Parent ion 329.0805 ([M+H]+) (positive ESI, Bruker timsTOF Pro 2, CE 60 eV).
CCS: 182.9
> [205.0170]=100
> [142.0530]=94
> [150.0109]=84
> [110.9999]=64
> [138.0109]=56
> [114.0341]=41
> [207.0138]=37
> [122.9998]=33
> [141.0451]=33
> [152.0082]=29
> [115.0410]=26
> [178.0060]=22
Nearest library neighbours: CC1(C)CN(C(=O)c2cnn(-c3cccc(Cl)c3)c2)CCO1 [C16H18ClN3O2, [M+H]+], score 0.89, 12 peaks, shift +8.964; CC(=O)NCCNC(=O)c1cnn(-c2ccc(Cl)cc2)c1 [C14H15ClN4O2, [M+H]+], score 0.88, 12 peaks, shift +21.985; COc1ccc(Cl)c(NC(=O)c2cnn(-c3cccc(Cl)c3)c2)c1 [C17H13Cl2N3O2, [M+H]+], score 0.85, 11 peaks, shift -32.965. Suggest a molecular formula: C16H13ClN4O2. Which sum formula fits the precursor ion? C16H14ClN4O2+. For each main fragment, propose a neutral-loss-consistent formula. 205.0170 C10H6ClN2O+, 142.0530 C9H6N2+, 110.9999 C6H4Cl+. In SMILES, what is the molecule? COc1ncccc1NC(=O)c1cnn(-c2ccccc2Cl)c1.
